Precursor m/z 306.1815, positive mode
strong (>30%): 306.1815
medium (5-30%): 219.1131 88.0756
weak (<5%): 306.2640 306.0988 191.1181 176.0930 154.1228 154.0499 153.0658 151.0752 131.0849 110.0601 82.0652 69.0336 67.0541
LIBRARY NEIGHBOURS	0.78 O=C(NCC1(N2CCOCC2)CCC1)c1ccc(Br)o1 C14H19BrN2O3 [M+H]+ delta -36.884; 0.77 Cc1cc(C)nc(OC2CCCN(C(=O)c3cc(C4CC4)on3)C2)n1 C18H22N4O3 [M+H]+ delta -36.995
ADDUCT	[M+H]+
CANDIDATE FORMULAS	C16H23N3O3 (+0.9 ppm), C11H24ClN7O (+3.7 ppm), C14H28NO4P (-4.5 ppm); 7 CHNOPSFCl formulas within 5 ppm
FORMULA	C16H23N3O3
RDBE	7
GROUPS	amide, tertiary amine, morpholine
SMILES	O=C(NCC1(N2CCOCC2)CCC1)c1cc(C2CC2)on1
INSTRUMENT	Orbitrap ID-X
COLLISION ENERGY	NCE 20
